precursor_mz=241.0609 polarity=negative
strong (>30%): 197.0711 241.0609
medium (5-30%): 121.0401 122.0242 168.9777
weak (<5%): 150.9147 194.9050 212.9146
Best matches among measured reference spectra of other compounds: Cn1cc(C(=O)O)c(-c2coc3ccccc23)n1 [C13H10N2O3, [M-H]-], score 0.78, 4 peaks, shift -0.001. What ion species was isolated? [M-H]-. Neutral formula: C13H10N2O3. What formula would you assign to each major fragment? 197.0711 C12H9N2O-; 121.0401 C6H5N2O-. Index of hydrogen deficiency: 10. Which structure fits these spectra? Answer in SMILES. O=C(O)c1cccc(NC(=O)c2cccnc2)c1. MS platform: Orbitrap ID-X. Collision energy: 20% (normalized).
